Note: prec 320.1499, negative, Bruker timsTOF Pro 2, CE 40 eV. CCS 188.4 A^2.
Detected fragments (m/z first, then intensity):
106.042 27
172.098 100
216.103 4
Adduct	[M-H]-
Formula	C17H23NO5
Smiles	COc1ccccc1CC(=O)N(CCC(=O)O)CC1CCCO1
Name	3-[2-(2-methoxyphenyl)-N-[(oxolan-2-yl)methyl]acetamido]propanoic acid
